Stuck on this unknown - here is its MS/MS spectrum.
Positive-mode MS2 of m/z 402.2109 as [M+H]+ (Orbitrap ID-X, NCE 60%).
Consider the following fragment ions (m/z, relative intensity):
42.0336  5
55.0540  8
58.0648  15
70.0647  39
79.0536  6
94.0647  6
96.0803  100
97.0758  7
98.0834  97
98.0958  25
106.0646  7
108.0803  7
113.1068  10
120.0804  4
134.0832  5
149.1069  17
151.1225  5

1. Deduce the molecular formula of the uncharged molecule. C18H26F3N5O2
2. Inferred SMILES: CN1CCN(CC#CCOC2CCN(Cc3nnc(C(F)(F)F)o3)CC2)CC1
